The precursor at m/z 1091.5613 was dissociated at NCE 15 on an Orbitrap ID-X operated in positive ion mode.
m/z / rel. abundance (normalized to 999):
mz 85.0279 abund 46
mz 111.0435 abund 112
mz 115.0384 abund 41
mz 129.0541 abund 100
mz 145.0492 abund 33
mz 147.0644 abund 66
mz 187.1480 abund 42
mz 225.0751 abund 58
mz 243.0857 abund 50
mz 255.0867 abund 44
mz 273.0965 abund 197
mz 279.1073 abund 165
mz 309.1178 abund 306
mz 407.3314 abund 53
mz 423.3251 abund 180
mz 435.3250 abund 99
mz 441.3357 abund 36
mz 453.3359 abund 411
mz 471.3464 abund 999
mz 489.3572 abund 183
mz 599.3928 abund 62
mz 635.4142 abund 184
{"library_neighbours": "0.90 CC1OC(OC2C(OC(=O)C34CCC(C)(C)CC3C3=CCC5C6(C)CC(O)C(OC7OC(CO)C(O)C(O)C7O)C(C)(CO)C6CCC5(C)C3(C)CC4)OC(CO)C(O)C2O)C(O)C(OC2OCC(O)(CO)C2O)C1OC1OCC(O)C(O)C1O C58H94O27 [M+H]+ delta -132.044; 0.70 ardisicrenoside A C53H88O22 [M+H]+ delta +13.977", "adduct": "[M+H]+", "neutral_mass": "1090.5560", "formula": "C53H86O23", "fragments": "635.4142 C36H59O9+, 309.1178 C12H21O9+, 279.1073 C11H19O8+, 273.0965 C12H17O7+, 129.0541 C6H9O3+", "class": "Lipids and lipid-like molecules > Prenol lipids", "np_class": "Terpenoids / Triterpenoids / Oleanane triterpenoids", "smiles": "CC1OC(OC2C(OC(=O)C34CCC(C)(C)CC3C3=CCC5C6(C)CC(O)C(OC7OC(CO)C(O)C(O)C7O)C(C)(CO)C6CCC5(C)C3(C)CC4)OC(CO)C(O)C2O)C(O)C(O)C1OC1OCC(O)C(O)C1O", "name": "Polygalasaponin F", "reported_from": "Polygala japonica"}
